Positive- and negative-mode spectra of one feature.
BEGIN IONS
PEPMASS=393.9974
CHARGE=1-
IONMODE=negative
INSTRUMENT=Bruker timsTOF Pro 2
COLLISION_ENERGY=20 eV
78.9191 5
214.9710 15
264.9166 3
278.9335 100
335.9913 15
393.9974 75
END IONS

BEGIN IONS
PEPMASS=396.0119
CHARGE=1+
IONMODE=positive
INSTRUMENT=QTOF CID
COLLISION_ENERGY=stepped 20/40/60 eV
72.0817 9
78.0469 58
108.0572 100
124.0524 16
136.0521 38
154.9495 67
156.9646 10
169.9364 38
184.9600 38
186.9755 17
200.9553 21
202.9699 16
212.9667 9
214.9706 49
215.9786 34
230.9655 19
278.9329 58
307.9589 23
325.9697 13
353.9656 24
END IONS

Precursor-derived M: 395.0047 from 393.9974 as [M-H]-, 395.0046 from 396.0119 as [M+H]+.
Question: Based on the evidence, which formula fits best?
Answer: C13H18BrNO6S
Question: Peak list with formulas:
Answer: from the [M+H]+ precursor, 278.9329 C8H8BrO4S+, 214.9706 C8H8BrO2+, 154.9495 C6H4Br+, 136.0521 C8H8O2+, 108.0572 C7H8O+
Question: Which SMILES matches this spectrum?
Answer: COc1cc(S(=O)(=O)N(CC(=O)O)C(C)C)c(OC)cc1Br
